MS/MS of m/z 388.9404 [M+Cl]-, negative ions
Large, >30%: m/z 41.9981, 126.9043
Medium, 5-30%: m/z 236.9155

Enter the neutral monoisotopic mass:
353.9713
Formula:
C9H11IN2O5
Which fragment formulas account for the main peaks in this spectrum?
236.9155 C4H2IN2O2-, 126.9043 I-, 41.9981 CNO-
Identify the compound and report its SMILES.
O=c1[nH]c(=O)n(C2CC(O)C(CO)O2)cc1I
Compound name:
idoxuridine
Instrument:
Orbitrap ID-X
CE:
NCE 60
